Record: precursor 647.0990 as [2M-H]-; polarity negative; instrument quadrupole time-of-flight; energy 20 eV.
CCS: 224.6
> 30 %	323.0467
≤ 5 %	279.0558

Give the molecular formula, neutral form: C12H12N4O5S
Putative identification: 4-(4-carbamoylbenzenesulfonamido)-1-methyl-1H-pyrazole-5-carboxylic acid
Elucidated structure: Cn1ncc(NS(=O)(=O)c2ccc(C(N)=O)cc2)c1C(=O)O
